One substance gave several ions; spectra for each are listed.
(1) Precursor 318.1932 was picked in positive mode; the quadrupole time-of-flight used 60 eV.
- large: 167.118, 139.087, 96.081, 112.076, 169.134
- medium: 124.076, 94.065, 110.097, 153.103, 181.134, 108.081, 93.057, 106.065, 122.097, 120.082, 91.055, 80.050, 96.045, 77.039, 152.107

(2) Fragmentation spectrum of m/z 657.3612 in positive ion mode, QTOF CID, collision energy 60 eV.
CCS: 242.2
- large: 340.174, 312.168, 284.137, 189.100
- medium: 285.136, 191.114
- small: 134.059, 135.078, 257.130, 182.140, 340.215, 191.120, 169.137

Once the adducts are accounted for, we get 317.1859 from 318.1932 as [M+H]+; 317.1860 from 657.3612 as [2M+Na]+.
Q: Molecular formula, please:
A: C16H23N5O2
Q: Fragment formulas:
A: from the [M+H]+ precursor, 169.134 C9H17N2O+, 167.118 C9H15N2O+, 139.087 C7H11N2O+, 112.076 C6H10NO+, 96.081 C6H10N+
Q: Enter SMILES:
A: CN1CCC2(CCN(C(=O)Cn3cc(C4CC4)nn3)CC2)C1=O
